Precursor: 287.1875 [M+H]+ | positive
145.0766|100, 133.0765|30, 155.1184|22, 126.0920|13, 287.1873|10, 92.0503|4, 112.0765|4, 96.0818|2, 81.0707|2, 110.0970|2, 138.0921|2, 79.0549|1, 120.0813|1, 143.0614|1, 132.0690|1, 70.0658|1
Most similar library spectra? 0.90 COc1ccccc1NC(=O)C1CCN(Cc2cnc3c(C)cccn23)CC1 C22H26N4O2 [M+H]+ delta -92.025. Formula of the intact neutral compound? C16H22N4O. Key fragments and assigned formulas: 155.1184 C8H15N2O+; 145.0766 C9H9N2+; 133.0765 C8H9N2+; 126.0920 C7H12NO+; 112.0765 C6H10NO+; 92.0503 C6H6N+. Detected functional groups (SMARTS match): amide; tertiary amine; pyridine; piperidine; imidazole. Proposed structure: Cc1cccn2c(CN3CCCC(CC(N)=O)C3)cnc12. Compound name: 2-[1-({8-methylimidazo[1,2-a]pyridin-3-yl}methyl)piperidin-3-yl]acetamide. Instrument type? Bruker timsTOF Pro 2. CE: 20/40/60 eV combined. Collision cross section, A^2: 163.4.
